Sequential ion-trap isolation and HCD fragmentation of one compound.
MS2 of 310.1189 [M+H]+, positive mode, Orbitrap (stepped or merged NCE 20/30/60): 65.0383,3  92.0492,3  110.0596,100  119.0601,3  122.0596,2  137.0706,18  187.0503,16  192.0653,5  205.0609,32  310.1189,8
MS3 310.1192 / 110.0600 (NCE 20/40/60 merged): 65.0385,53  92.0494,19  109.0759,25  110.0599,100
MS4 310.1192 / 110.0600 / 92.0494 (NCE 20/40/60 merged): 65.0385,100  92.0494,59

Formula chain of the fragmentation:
C17H16N3O3+, minus C11H8N2O2 gives C6H8NO+, minus H2O gives C6H6N+
FORMULA: C17H15N3O3
SMILES: COc1ccc(NC(=O)c2cnc3c(C)cccn3c2=O)cc1
